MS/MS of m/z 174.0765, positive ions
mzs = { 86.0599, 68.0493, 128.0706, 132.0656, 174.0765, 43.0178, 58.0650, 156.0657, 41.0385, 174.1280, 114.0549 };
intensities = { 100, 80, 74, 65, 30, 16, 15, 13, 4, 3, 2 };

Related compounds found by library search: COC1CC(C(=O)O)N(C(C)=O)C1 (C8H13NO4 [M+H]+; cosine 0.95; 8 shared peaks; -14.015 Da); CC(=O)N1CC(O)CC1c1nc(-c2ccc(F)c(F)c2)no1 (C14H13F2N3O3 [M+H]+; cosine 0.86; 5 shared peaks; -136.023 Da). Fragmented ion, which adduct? [M+H]+. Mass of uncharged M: 173.0688. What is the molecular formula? C7H11NO4. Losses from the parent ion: CH2O2 (formic acid (or H2O + CO)) to 128.0706. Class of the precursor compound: Amino acids, peptides, and analogues. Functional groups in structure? carboxylic acid, amide, alcohol, pyrrolidine. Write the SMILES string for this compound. CC(=O)N1CC(O)CC1C(=O)O. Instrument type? Orbitrap ID-X. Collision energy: merged NCE 15/20/60.
